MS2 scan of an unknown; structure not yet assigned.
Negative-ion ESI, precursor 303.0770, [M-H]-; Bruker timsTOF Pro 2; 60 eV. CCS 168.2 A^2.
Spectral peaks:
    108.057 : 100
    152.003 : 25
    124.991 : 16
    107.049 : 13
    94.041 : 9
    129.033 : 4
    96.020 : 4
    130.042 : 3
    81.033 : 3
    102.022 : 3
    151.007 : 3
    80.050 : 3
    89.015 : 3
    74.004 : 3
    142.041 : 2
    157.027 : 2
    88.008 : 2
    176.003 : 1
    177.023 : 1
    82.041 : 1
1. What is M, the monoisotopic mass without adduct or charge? 304.0839
2. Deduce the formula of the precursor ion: C13H12ClN6O-
3. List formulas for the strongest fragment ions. 152.003 C6H3ClN3-, 124.991 C5H2ClN2-, 108.057 C5H6N3-
4. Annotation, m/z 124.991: C5H2ClN2-
5. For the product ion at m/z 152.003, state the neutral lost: C7H9N3O
6. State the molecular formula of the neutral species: C13H13ClN6O
7. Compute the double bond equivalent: 10
8. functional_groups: aniline nitrogen; nitrile; pyridine; aryl chloride
9. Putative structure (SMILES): C1(c2ncn[nH]2)CCC(CNc2ccc(Cl)c(C#N)n2)O1
